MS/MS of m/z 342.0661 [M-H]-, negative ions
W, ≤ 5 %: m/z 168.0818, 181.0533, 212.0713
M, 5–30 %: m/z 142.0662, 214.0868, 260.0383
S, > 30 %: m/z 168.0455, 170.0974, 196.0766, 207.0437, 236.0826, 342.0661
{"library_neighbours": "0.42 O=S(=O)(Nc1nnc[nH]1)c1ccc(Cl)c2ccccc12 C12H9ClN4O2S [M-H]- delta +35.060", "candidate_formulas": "C15H13N5O3S (-1.6 ppm), C9H12F3N5O6 (-1.7 ppm), C17H14ClN3O3 (+2.9 ppm), C12H14FN5O4S (-4.9 ppm); 47 CHNOPSFCl formulas within 5 ppm", "formula": "C15H13N5O3S", "smiles": "CCN1C(=O)c2cccc3c(S(=O)(=O)Nc4ncn[nH]4)ccc1c23", "instrument": "Orbitrap ID-X, MSn scans merged into one pseudo-MS2", "collision_energy": "stepped or merged NCE 20/40/45/60"}
